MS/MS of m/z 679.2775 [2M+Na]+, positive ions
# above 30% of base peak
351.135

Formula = C16H17FN6O
Instrument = Bruker timsTOF Pro 2
Collision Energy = 20/40/60 eV combined
Ccs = 264.8
